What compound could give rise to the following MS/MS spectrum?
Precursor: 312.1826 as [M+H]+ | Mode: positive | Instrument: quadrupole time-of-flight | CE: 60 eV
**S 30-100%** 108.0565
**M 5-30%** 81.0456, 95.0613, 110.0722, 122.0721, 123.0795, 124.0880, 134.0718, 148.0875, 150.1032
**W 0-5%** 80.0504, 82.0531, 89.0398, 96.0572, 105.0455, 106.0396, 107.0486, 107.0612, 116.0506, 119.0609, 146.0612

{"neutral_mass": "311.1746", "precursor_ion": "C17H22N5O+", "formula": "C17H21N5O", "smiles": "COc1cc(CNC2CCN(c3cnn(C)c3)C2)ccc1C#N"}
